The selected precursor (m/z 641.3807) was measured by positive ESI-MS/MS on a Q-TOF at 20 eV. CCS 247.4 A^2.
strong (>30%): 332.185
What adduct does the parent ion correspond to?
[2M+Na]+
Identify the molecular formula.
C18H23N5
